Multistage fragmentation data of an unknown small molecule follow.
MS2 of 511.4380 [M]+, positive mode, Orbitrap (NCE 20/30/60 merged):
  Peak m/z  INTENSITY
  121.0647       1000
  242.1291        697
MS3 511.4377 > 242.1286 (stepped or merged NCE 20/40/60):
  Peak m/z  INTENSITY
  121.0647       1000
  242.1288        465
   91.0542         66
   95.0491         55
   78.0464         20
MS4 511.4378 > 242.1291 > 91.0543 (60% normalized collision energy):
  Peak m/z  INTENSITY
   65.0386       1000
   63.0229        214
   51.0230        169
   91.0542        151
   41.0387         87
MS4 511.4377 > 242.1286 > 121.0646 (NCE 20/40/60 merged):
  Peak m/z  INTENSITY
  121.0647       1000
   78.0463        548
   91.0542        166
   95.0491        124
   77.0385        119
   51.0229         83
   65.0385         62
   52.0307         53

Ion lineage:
C32H55N4O+ -(C18H39N)-> C14H16N3O+ -(C7H9N3O)-> C7H7+
C32H55N4O+ -(C18H39N)-> C14H16N3O+ -(C6H7N3)-> C8H9O+
Which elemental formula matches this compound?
C32H55N4O+
Top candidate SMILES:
n1cccnc1N(CC[N+](C)(C)CCCCCCCCCCCCCCCC)Cc1ccc(OC)cc1
Name:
thonzonium
